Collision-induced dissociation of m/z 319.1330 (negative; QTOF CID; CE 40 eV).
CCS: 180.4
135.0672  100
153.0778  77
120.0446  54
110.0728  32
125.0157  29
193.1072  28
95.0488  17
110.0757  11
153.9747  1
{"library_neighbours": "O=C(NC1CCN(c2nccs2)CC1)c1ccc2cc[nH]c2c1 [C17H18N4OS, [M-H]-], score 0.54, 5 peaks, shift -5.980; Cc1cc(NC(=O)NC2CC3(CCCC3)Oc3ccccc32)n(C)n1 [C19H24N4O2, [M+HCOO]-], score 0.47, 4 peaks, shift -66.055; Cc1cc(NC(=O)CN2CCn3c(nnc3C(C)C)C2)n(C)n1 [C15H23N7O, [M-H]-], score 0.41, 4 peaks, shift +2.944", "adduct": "[M-H]-", "candidate_formulas": "C16H21ClN4O (-0.4 ppm), C19H22F2S (-2.3 ppm), C14H20N6OS (-5.2 ppm), C14H26ClN2O2P (-5.5 ppm), C9H15F3N10 (-9.5 ppm); 45 CHNOPSFCl formulas within 10 ppm", "formula": "C16H21ClN4O", "fragments": "153.0778 C6H9N4O-, 135.0672 C6H7N4-, 110.0728 C5H8N3-", "smiles": "CCC(Cc1ccc(Cl)cc1)NC(=O)c1c(C)nn(C)c1N"}
